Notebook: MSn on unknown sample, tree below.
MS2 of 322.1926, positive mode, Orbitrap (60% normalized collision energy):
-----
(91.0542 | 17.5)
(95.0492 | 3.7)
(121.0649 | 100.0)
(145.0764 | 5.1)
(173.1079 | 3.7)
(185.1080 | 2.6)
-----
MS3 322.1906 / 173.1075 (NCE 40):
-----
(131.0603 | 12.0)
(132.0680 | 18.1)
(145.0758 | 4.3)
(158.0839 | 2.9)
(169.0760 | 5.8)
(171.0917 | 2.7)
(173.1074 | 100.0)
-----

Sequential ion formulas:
C20H24N3O+, minus C9H11NO gives C11H13N2+
{"adduct": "[M+H]+", "formula": "C20H23N3O", "smiles": "[nH]1c(C2CCCN(Cc3ccc(OC)cc3)C2)nc2ccccc12"}
